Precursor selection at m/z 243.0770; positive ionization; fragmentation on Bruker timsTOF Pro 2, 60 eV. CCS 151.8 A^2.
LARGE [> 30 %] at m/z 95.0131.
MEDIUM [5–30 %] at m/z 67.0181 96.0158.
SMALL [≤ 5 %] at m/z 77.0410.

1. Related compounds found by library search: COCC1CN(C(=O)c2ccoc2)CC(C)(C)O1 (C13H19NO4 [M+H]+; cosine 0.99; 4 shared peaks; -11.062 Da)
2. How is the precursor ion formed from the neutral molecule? [M+H]+
3. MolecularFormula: C13H10N2O3
4. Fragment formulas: 67.0181 C4H3O+
5. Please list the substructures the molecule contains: methoxy, benzene ring, furan
6. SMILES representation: COc1cccc(-c2noc(-c3ccoc3)n2)c1
